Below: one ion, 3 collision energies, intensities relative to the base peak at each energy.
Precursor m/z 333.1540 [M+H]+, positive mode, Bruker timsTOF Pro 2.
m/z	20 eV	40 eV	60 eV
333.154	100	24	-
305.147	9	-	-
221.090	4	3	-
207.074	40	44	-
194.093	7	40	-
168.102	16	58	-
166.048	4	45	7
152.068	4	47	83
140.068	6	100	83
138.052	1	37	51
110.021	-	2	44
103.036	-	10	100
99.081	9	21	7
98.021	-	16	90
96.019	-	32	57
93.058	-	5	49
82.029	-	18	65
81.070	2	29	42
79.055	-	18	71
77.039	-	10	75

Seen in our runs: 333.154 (C14H20F3N4O2+) tops the low-energy scan, 103.036 (C5H5F2+) tops the high-energy scan.
1. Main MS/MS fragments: 194.093 C9H12N3O2+; 166.048 C6H7F3NO+; 140.068 C5H9F3N+; 138.052 C5H7F3N+; 110.021 C3H3F3N+; 103.036 C5H5F2+; 99.081 C6H11O+; 98.021 C2H3F3N+
2. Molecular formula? C14H19F3N4O2
3. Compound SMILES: CCC1(Cn2cc(C(=O)N3CCCC3C(F)(F)F)nn2)COC1
